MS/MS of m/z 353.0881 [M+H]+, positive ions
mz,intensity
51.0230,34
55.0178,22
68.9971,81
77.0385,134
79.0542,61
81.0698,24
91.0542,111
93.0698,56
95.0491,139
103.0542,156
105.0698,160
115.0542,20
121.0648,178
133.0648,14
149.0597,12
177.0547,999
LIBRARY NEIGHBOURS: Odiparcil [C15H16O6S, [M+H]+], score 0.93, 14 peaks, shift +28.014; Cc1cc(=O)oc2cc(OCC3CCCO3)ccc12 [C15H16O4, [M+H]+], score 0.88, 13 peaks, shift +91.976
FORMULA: C16H16O9
FRAGMENTS: 177.0547 C10H9O3+, 103.0542 C8H7+, 77.0385 C6H5+
RDBE: 9
CLASS: Phenylpropanoids and polyketides > Coumarins and derivatives > Coumarin glycosides
SMILES: Cc1cc(=O)oc2cc(OC3OC(C(=O)O)C(O)C(O)C3O)ccc12
NAME: 4-Methylumbelliferylglucuronide
INSTRUMENT: Orbitrap ID-X, MSn scans merged into one pseudo-MS2
COLLISION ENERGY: merged NCE 20/30/40/60
